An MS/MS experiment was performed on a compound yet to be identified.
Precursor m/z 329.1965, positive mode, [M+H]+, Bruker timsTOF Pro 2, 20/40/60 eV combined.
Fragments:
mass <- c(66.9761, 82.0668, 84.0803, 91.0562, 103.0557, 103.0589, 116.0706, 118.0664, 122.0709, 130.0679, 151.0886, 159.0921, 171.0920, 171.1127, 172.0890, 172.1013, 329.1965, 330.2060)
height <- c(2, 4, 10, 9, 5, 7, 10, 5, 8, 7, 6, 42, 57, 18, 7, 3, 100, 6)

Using [M+H]+, the arithmetic 329.1965 - 1.0073 gives 328.1892 Da for M.
For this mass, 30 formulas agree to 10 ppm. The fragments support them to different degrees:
C18H24N4O2 -2.1 ppm, 89%
C9H26FN8O2P -2.5 ppm, 85%
C14H20N10 +6.0 ppm, 81%
The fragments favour C18H24N4O2 (-2.1 ppm; RDBE 9).
Breaking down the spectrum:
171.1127 C8H15N2O2+, loss of C10H10N2
171.0920 C11H11N2+, loss of C7H14N2O2
159.0921 C10H11N2+, loss of C8H14N2O2
116.0706 C5H10NO2+, loss of C13H15N3
84.0803 C5H10N+, loss of C13H15N3O2
This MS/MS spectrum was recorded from c1nc(C)n(-c2ccccc2)c1CN1CCN(C(=O)COC)CC1, which has the formula C18H24N4O2.
